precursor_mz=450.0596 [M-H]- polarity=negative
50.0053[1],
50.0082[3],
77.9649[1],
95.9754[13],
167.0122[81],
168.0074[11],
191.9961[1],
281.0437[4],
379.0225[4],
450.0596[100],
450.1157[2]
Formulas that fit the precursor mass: C13H18ClN7O7S (-1.8 ppm), C20H22NO5PS2 (-1.8 ppm), C9H20Cl2F4N7O3P (-2.1 ppm), C17H24Cl2N3O3PS (+3.5 ppm), C16H20Cl2FN5O3S (+4.6 ppm); 166 CHNOPSFCl formulas within 5 ppm
Provide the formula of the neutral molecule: C13H18ClN7O7S
Which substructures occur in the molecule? amide, alcohol, primary amine, sulfonamide, imidazole, pyrimidine, aryl chloride
Write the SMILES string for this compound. O=S(=O)(NC(=O)C(C)N)OCC1OC(n2cnc3c(N)nc(Cl)nc32)C(O)C1O
Substance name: Ascamycin
Anyone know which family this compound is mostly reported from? Streptomycetaceae
Instrument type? Orbitrap ID-X
Collision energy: NCE 20%
